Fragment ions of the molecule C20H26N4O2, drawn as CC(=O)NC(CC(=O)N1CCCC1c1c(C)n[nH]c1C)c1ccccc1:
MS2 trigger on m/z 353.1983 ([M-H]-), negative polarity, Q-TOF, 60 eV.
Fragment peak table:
<pre>
- 131.0614 100 (C8H7N2-)
- 132.0698 2 (C8H8N2-)
- 134.0844 18 (C8H10N2-)
- 135.0930 5 (C8H11N2-)
- 145.0767 5 (C9H9N2-)
- 147.0924 24 (C9H11N2-)
- 164.1194 4 (C9H14N3-)
</pre>
CCS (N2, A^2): 184.3
